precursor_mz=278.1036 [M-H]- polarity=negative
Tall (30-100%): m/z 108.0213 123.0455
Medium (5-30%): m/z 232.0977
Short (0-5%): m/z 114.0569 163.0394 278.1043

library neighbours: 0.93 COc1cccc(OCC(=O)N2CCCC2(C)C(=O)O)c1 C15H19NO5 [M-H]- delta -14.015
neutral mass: 279.1107
candidate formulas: C14H17NO5 (+0.7 ppm), C12H22FNOS2 (-6.5 ppm), C12H14FN5O2 (-8.2 ppm); 18 CHNOPSFCl formulas within 10 ppm
formula: C14H17NO5
fragments: 232.0977 C13H14NO3-; 123.0455 C7H7O2-; 108.0213 C6H4O2-
neutral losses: CH2O2 (formic acid (or H2O + CO)) to 232.0977
smiles: COc1ccccc1OCC(=O)N1CCCC1C(=O)O
instrument: Bruker timsTOF Pro 2
collision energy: 20 eV
ccs: 166.9
